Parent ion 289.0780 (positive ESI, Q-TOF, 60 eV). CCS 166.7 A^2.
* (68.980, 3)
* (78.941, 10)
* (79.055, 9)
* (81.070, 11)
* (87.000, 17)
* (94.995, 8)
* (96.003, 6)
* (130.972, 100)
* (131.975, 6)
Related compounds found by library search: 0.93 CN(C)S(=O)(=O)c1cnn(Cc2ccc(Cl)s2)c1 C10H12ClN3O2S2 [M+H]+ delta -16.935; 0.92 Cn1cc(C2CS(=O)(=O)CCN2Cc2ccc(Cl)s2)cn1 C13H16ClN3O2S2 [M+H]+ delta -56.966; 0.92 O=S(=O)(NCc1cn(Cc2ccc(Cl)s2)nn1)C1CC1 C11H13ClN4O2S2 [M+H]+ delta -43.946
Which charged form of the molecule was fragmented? [M+H]+
Neutral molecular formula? C12H17ClN2O2S
Precursor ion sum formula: C12H18ClN2O2S+
Functional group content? alcohol; urea; thiophene; aryl chloride
Suggested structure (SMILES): O=C(NCc1ccc(Cl)s1)NC1CCC(CO)C1
